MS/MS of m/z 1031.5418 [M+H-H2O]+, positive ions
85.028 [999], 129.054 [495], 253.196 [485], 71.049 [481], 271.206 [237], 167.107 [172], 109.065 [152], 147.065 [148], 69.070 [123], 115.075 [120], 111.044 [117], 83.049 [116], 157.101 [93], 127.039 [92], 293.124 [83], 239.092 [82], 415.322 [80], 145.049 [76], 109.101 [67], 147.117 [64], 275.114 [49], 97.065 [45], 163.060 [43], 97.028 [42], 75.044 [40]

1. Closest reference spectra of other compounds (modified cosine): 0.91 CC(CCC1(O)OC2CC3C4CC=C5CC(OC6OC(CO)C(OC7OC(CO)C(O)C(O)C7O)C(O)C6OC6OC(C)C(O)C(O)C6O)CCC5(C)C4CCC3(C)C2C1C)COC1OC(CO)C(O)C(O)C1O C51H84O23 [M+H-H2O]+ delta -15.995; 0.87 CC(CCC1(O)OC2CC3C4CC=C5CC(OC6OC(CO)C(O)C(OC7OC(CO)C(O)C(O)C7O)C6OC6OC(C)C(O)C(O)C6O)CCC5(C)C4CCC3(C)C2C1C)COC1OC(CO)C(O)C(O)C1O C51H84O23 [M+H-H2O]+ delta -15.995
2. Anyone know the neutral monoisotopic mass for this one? 1048.5454
3. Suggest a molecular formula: C51H84O22
4. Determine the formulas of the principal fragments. 129.054 C6H9O3+; 85.028 C4H5O2+; 71.049 C4H7O+
5. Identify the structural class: Lipids and lipid-like molecules > Steroids and steroid derivatives > Steroidal glycosides
6. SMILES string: CC(CCC1(O)OC2CC3C4CC=C5CC(OC6OC(CO)C(OC7OC(C)C(O)C(O)C7O)C(O)C6OC6OC(C)C(O)C(O)C6O)CCC5(C)C4CCC3(C)C2C1C)COC1OC(CO)C(O)C(O)C1O
7. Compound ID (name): Protodioscin
8. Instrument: Orbitrap ID-X
9. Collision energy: merged NCE 20/30/60
